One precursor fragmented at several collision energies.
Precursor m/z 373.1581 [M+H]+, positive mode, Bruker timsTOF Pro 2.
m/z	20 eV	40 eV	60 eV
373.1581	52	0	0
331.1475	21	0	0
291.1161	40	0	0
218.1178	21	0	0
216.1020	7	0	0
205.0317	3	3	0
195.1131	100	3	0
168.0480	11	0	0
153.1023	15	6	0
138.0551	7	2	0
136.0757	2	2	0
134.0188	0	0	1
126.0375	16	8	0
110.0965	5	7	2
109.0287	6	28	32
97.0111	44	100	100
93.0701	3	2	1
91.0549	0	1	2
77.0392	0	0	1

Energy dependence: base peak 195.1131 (C10H15N2O2+) at low CE -> 97.0111 (C5H5S+) at high CE.
{"fragments": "331.1475 C18H23N2O2S+; 291.1161 C15H19N2O2S+; 218.1178 C13H16NO2+; 195.1131 C10H15N2O2+; 168.0480 C8H10NOS+; 126.0375 C6H8NS+; 109.0287 C6H5O2+; 97.0111 C5H5S+", "formula": "C20H24N2O3S", "smiles": "CC(=O)N(Cc1ccsc1)C1CC12CCN(C(=O)c1occc1C)CC2"}
